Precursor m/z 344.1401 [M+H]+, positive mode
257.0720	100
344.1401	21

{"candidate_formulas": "C18H18FN3O3 (-1.2 ppm), C13H19ClFN7O (+1.3 ppm), C9H20F2N7O3P (-1.5 ppm), C16H18ClN7 (+4.7 ppm), C11H23F2N5OS2 (+4.7 ppm); 31 CHNOPSFCl formulas within 5 ppm", "formula": "C18H18FN3O3", "fragments": "257.0720 C14H10FN2O2+", "smiles": "Cc1ccc(NC(=O)c2ccc(F)cn2)cc1C(=O)N1CCOCC1", "instrument": "Orbitrap ID-X", "collision_energy": "NCE 20"}
